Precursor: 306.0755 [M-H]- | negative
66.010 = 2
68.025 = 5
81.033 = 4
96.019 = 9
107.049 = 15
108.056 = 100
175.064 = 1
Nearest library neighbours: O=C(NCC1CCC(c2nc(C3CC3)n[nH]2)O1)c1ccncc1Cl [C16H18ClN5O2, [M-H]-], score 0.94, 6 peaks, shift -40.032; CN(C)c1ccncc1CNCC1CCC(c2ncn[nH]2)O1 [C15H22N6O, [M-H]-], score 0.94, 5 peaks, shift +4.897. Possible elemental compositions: C11H18NO7P (+2.2 ppm), C13H14ClN5O2 (-2.7 ppm), C13H19ClFNO2S (+6.1 ppm); 56 CHNOPSFCl formulas within 10 ppm. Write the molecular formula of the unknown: C13H14ClN5O2. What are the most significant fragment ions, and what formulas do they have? 108.056 C5H6N3-; 96.019 C3H2N3O-; 81.033 C5H5O-; 68.025 C2H2N3-. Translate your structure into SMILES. O=C(NCC1CCC(c2ncn[nH]2)O1)c1ncccc1Cl. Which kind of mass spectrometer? Bruker timsTOF Pro 2. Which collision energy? 60 eV. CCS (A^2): 175.8.
